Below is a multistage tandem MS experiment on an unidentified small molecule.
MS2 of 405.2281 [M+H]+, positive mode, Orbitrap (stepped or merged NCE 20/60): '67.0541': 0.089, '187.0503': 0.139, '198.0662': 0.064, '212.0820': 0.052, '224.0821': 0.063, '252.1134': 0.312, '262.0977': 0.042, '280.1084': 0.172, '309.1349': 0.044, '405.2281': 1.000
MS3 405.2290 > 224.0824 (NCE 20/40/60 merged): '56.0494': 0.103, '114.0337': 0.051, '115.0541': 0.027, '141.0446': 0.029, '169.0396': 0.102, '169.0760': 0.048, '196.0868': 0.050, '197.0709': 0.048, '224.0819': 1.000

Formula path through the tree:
C24H29N4O2+ -(C11H19NO)-> C13H10N3O+
1. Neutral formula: C24H28N4O2
2. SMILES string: O=C(NCCC1=CCCCC1)C1CCCN(c2ncnc3c2oc2ccccc23)C1
